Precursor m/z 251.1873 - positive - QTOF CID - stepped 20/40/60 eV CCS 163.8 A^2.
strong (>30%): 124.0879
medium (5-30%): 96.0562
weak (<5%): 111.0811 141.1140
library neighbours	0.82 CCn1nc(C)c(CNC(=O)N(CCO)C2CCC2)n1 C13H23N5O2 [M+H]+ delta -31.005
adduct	[M+H]+
neutral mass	250.1794
formula	C13H22N4O
fragments	141.1140 C6H13N4+; 124.0879 C6H10N3+; 96.0562 C4H6N3+
smiles	CCn1nc(C)c(CNC(=O)CCC2CCC2)n1
